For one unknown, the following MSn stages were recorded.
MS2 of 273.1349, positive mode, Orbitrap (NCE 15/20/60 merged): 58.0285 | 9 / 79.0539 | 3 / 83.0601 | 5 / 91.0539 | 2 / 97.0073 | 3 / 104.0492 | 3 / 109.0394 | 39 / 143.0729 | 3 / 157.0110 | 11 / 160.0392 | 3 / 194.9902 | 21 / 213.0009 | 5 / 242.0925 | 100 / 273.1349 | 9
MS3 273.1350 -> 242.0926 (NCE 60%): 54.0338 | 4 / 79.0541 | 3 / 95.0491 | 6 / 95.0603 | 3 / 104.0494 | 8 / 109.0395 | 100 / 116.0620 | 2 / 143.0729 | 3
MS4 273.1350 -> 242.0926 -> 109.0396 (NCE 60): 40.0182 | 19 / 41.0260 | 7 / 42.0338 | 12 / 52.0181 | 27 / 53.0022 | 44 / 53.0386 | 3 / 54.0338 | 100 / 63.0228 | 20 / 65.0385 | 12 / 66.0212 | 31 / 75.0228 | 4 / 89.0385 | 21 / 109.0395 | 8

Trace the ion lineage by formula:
C14H17N4O2+ -(CH5N)-> C13H12N3O2+ -(C8H7NO)-> C5H5N2O+
Give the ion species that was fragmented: [M+H]+
State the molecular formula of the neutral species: C14H16N4O2
SMILES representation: CNC(=O)c1ccc(C)c(NC(=O)c2ccnn2C)c1
Give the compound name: 1-methyl-N-[2-methyl-5-(methylcarbamoyl)phenyl]-1H-pyrazole-5-carboxamide
